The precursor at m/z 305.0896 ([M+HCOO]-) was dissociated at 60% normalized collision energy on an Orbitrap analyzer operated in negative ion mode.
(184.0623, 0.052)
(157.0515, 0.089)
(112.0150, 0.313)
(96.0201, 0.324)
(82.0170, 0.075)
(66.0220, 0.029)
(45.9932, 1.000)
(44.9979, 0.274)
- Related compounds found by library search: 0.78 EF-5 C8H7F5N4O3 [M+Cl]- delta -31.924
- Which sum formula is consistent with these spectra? C12H12N4O3
- Major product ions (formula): 112.0150 C3H2N3O2-, 96.0201 C3H2N3O-, 82.0170 C3H2N2O-, 45.9932 NO2-
- From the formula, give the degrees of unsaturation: 9
